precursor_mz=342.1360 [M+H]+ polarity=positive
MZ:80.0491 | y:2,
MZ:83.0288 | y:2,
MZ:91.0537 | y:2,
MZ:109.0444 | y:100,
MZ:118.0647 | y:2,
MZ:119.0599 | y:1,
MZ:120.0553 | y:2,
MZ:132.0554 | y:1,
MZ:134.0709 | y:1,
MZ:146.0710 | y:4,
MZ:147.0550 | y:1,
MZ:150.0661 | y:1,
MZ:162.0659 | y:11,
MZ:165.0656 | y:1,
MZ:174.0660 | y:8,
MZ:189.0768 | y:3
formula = C17H16FN5O2
rdbe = 12
groups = urea, benzene ring, pyrazole, pyrimidine, aryl fluoride
name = N-(4-fluorobenzyl)-9-oxo-1,5,6,9-tetrahydropyrazolo[1,5-a]pyrido[4,3-d]pyrimidine-7(8H)-carboxamide
smiles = O=C(NCc1ccc(F)cc1)N1CCc2nc3cc[nH]n3c(=O)c2C1
instrument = Orbitrap ID-X
collision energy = NCE 60
